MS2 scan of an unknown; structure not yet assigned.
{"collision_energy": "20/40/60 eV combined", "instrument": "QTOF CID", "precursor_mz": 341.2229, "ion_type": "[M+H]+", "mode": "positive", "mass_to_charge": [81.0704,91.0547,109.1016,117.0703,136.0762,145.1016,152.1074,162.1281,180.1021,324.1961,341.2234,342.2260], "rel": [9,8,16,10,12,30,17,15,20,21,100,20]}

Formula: C21H28N2O2
Smiles: O=C1CC(C(=O)NCC2CCc3ccccc3C2)C2CCCCC2N1
